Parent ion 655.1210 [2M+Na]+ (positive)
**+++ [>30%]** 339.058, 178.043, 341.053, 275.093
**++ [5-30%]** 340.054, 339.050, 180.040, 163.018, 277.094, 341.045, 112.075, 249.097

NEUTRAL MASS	316.0648
FORMULA	C13H17ClN2O3S
SMILES	Cc1c(Cl)cccc1S(=O)(=O)NCC1(C)CCC(=O)N1
INSTRUMENT	Bruker timsTOF Pro 2
COLLISION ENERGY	60 eV
CCS	243.1
